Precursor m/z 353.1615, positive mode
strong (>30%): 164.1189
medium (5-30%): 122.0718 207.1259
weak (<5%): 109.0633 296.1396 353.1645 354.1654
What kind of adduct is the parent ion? [M+H]+. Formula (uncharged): C19H20N4O3. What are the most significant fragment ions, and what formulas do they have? 207.1259 C10H15N4O+, 164.1189 C9H14N3+, 122.0718 C6H8N3+. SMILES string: O=C(NCCc1nnc2n1CCCCC2)c1cc(=O)c2ccccc2o1. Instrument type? Bruker timsTOF Pro 2. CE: 40 eV. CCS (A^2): 190.2.
